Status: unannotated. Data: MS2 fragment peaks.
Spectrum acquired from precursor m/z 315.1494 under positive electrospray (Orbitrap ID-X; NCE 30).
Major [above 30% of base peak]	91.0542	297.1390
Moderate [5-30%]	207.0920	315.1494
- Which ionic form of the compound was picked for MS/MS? [M+H]+
- What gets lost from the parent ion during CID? H2O (water) to 297.1390
- Which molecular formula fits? C21H18N2O
- Present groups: alcohol, benzene ring, imidazole
- What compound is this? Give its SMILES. OC(c1ccccc1)c1nc2ccccc2n1Cc1ccccc1
